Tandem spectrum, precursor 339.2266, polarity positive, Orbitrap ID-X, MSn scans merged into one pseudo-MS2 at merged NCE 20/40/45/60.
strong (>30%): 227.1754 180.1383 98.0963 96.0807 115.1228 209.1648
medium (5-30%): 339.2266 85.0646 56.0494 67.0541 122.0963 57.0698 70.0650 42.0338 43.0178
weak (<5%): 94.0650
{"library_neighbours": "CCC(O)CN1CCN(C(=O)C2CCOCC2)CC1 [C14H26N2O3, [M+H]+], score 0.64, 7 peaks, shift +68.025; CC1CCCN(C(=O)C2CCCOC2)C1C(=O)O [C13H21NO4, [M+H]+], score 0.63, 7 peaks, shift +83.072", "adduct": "[M+H]+", "formula": "C18H30N2O4", "diagnostic_ions": "70.0650 = pyrrolinium (proline/pyrrolidine immonium); 57.0698 = butyl cation", "smiles": "CC1(CNC(=O)C2CCCOC2)CCN(C(=O)C2CCCOC2)C1"}
